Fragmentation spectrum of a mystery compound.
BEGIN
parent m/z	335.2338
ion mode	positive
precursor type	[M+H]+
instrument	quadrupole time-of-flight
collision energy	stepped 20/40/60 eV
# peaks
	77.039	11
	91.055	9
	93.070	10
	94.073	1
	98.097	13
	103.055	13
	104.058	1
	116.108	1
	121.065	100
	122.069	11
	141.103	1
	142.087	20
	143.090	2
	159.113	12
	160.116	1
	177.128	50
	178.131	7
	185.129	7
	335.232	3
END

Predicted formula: C19H30N2O3. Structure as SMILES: CC(C)COc1ccc(C(C)NC(=O)N2CCC(C(C)O)C2)cc1. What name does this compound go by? 3-(1-hydroxyethyl)-N-{1-[4-(2-methylpropoxy)phenyl]ethyl}pyrrolidine-1-carboxamide.
